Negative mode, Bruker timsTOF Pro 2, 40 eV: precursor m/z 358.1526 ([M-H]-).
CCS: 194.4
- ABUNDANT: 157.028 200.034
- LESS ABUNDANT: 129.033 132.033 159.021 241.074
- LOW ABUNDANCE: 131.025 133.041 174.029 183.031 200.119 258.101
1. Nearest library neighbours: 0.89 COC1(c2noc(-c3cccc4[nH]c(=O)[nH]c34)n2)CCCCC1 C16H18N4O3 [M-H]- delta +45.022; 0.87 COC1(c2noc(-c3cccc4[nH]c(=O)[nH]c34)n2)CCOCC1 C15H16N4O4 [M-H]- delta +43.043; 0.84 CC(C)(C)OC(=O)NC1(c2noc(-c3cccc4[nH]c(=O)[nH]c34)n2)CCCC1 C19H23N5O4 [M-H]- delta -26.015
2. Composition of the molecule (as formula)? C17H21N5O4
3. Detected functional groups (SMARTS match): carbamate, benzene ring, imidazole
4. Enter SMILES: CC(C)(C)OC(=O)NC(C)(C)c1noc(-c2cccc3[nH]c(=O)[nH]c23)n1
